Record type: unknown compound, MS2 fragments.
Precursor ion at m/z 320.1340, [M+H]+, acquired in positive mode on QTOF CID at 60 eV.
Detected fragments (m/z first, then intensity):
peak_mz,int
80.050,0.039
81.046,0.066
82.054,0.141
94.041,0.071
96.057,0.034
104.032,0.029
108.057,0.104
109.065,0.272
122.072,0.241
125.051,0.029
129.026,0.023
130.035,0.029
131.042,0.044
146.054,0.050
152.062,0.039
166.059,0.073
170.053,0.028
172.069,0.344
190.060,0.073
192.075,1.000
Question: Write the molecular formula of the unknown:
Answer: C12H16F3N5O2
Question: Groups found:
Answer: amide, aniline nitrogen, urea, pyrazole, trifluoromethyl
Question: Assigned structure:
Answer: CC(Nc1ccn(CC(F)(F)F)n1)C(=O)NC(=O)NC1CC1
Question: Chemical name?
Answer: 3-cyclopropyl-1-(2-{[1-(2,2,2-trifluoroethyl)-1H-pyrazol-3-yl]amino}propanoyl)urea
